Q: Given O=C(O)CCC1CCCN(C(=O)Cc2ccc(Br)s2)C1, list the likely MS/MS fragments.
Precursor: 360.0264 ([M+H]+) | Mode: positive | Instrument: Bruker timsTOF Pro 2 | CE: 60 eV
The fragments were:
**0-5%** 68.0503 [C4H6N+],81.0707 [C6H9+],85.0653 [C5H9O+],96.0075,97.0645 [C6H9O+],122.8915
**5-30%** 81.0581 [C5H7N+],94.9952 [C5H3S+],95.0864 [C7H11+],96.0042 [C5H4S+]
**30-100%** 96.0819 [C6H10N+],140.1084 [C8H14NO+],174.9217 [C5H4BrS+]
